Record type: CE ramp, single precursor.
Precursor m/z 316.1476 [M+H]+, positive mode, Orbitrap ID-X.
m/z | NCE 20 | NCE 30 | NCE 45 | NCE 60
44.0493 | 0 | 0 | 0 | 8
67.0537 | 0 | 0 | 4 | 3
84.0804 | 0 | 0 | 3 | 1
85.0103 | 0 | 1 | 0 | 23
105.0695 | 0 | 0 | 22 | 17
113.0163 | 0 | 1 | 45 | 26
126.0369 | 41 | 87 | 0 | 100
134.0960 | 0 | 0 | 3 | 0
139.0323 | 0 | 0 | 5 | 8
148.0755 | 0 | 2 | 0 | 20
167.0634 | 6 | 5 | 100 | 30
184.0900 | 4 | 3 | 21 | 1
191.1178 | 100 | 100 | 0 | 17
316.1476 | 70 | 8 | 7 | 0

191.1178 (C11H15N2O+) dominates at low energy and 126.0369 (C6H8NS+) at high energy.
1. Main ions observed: 191.1178 C11H15N2O+; 167.0634 C8H11N2S+; 148.0755 C9H10NO+; 126.0369 C6H8NS+
2. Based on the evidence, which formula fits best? C17H21N3OS
3. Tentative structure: s1c(C)nc(C)c1CN1CC2CC(C1)c1cccc(=O)n1C2
